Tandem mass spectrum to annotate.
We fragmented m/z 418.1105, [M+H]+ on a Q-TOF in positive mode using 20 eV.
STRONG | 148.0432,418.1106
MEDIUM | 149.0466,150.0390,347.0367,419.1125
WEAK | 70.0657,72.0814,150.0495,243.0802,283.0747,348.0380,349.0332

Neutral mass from [M+H]+: 418.1105 - 1.0073 = 417.1032 Da.
formula_candidates=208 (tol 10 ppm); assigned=C16H23N3O6S2; error=+0.9 ppm; rdbe=7
Subformula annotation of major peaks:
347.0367 C12H15N2O6S2+, loss of pyrrolidine (C4H9N)
243.0802 C10H15N2O3S+, loss of C6H9NO3S
148.0432 C5H10NO2S+, loss of C11H14N2O4S
70.0657 C4H8N+, loss of C12H16N2O6S2; pyrrolinium (proline/pyrrolidine immonium)
The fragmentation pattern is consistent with CS(=O)(=O)N1CCCC1C(=O)Nc1cc(S(=O)(=O)N2CCCC2)ccc1O, formula C16H23N3O6S2.
